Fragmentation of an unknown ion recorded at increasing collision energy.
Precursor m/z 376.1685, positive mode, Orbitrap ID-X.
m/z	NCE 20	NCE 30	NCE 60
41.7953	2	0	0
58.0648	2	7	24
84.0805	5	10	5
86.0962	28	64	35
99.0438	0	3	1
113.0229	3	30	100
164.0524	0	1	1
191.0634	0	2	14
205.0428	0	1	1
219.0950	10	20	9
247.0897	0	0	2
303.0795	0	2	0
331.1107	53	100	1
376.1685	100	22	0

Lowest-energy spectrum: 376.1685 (C19H26N3O3S+) on top. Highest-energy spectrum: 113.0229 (C5H5O3+) on top.
Adduct	[M+H]+
Formula	C19H25N3O3S
Smiles	Cc1cc(C)c2nc(N(CCCN(C)C)C(=O)C3=COCCO3)sc2c1
